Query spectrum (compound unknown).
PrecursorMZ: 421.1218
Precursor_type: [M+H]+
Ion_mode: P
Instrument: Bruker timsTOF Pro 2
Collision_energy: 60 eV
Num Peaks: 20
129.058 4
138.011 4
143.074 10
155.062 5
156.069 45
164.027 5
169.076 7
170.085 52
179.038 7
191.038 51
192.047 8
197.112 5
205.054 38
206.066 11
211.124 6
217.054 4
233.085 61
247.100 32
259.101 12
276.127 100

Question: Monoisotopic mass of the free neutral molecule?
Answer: 420.1135
Question: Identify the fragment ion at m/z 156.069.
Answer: C10H8N2+
Question: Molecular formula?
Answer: C18H21ClN6O2S
Question: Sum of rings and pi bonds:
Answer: 11
Question: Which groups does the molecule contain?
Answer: sulfonamide; benzene ring; pyrazole; aryl chloride
Question: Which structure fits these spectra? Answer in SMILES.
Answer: Cn1nncc1S(=O)(=O)N1Cc2cnn(-c3ccccc3Cl)c2CC(C)(C)C1
